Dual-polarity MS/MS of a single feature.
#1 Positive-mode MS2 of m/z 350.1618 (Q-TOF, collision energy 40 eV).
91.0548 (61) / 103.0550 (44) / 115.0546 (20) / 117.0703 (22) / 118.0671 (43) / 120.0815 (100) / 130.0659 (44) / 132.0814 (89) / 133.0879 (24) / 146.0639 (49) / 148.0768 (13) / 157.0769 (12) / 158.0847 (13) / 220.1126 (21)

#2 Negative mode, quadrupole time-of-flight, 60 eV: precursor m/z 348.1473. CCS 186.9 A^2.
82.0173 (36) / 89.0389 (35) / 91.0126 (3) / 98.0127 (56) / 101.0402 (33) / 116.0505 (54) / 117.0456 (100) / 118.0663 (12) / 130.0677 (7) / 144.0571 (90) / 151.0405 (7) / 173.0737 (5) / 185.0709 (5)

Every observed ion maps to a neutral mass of 349.1545 from 350.1618 as [M+H]+; 349.1546 from 348.1473 as [M-H]-.
1. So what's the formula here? C19H19N5O2
2. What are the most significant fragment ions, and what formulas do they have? from the [M+H]+ precursor, 132.0814 C9H10N+, 130.0659 C9H8N+, 120.0815 C8H10N+, 103.0550 C8H7+, 91.0548 C7H7+
3. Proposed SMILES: NC(=O)C(Cc1ccccc1)NC(=O)Cn1cc(-c2ccccc2)nn1
